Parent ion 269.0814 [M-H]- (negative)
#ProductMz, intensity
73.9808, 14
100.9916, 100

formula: C11H15ClN4O2
fragments: 100.9916 C3H2ClN2-
smiles: O=C(Cn1cc(Cl)cn1)NCC(=O)N1CCCC1
instrument: Bruker timsTOF Pro 2
collision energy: 60 eV
ccs: 162.2
